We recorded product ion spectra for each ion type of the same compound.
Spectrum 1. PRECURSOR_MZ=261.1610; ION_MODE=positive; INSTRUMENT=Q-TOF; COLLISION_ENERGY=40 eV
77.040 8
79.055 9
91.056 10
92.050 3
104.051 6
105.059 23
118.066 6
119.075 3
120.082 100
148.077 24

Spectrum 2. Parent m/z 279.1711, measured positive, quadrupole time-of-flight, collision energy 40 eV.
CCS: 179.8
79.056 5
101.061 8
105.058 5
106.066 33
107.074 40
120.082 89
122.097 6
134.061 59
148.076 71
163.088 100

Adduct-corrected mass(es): 278.1643 from 261.1610 as [M+H-H2O]+; 278.1638 from 279.1711 as [M+H]+.
Formula: C15H22N2O3
Fragments: from the [M+H]+ precursor, 163.088 C9H11N2O+, 148.076 C9H10NO+, 134.061 C8H8NO+, 120.082 C8H10N+, 107.074 C7H9N+
Smiles: CN(C)c1cccc(C(=O)NCC2(O)CCOCC2)c1
